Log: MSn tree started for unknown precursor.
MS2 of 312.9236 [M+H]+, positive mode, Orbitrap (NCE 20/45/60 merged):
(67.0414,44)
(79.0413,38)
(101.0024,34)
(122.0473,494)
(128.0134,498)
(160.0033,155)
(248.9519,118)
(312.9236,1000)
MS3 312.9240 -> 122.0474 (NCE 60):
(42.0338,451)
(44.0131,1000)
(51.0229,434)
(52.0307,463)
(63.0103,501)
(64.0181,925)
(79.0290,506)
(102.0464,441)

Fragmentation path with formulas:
C7H7ClIN2O2+ -(CHClIO)-> C6H6N2O+
Neutral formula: C7H6ClIN2O2. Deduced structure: COC(=O)c1cc(N)nc(Cl)c1I.
